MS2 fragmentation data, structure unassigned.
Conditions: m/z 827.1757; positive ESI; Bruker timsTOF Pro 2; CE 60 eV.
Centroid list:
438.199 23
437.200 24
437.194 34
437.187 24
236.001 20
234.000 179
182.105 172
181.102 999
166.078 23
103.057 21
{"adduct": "[2M+H]+", "neutral_mass": "413.0852", "precursor_ion": "C44H41Cl2N2O6S2+", "formula": "C22H20ClNO3S", "rdbe": "13", "smiles": "CS(=O)(=O)c1ccc(Cl)c(C(=O)NC(Cc2ccccc2)c2ccccc2)c1"}
